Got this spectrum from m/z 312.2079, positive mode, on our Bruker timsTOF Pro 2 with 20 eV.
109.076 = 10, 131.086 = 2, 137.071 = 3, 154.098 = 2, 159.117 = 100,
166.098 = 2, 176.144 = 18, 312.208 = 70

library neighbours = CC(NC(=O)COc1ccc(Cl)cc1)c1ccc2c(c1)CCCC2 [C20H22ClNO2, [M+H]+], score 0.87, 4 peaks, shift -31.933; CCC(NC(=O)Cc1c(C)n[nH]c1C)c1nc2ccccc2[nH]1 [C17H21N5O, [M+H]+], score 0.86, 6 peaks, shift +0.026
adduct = [M+H]+
candidate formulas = C17H30NO2P (-2.5 ppm), C19H25N3O (+2.8 ppm), C18H30ClNO (-3.1 ppm), C13H27F2N3O3 (-4.6 ppm), C11H29N5O3S (+4.9 ppm); 15 CHNOPSFCl formulas within 10 ppm
formula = C19H25N3O
smiles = Cc1cccc2c1CC(C)(C)N(C(=O)C(C)c1cnn(C)c1)C2
